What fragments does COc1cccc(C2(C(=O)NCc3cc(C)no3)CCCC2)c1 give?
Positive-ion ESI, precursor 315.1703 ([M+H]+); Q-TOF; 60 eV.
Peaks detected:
134.073 2 C9H10O+
121.065 100 C8H9O+
106.041 4 C7H6O+
96.045 4 C5H6NO+
91.054 36 C7H7+
77.039 11 C6H5+
67.054 4 C5H7+
65.039 2 C5H5+
